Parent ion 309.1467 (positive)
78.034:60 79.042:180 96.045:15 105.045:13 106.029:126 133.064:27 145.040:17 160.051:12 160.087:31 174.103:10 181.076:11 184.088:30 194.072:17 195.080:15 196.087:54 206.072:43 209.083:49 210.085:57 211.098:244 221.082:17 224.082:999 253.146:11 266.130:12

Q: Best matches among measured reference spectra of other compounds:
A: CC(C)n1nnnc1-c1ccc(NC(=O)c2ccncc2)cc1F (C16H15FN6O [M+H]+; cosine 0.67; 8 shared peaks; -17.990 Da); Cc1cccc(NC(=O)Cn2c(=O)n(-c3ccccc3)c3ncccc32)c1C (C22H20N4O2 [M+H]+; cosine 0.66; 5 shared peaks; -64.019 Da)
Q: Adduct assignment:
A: [M+H]+
Q: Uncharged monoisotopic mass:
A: 308.1386
Q: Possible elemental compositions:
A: C16H16N6O (+2.8 ppm), C10H18F2N6O3 (-4.6 ppm), C13H26ClN2O2P (-8.5 ppm), C17H21FO4 (-9.6 ppm); 37 CHNOPSFCl formulas within 10 ppm
Q: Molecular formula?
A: C16H16N6O
Q: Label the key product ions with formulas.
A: 106.029 C6H4NO+, 79.042 C5H5N+, 78.034 C5H4N+
Q: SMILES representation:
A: c1(C(=O)Nc2ccccc2-c2nnnn2C(C)C)ccncc1
Q: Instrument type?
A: Bruker timsTOF Pro 2
Q: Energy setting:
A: 40 eV
Q: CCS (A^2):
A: 179.0
